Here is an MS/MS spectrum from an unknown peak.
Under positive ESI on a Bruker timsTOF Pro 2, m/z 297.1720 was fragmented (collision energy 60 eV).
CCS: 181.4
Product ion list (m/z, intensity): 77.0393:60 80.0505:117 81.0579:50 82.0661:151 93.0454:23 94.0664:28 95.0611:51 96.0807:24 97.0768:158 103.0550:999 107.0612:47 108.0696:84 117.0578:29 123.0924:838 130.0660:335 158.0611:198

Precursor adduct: [M+H]+. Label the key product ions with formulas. 158.0611 C10H8NO+; 130.0660 C9H8N+; 123.0924 C7H11N2+; 108.0696 C6H8N2+; 97.0768 C5H9N2+; 95.0611 C5H7N2+; 80.0505 C5H6N+; 77.0393 C6H5+. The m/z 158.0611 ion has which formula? C10H8NO+. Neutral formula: C17H20N4O. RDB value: 10. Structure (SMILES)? Cc1ccc2cc(C(=O)NC(C)c3cnn(C)c3C)[nH]c2c1.
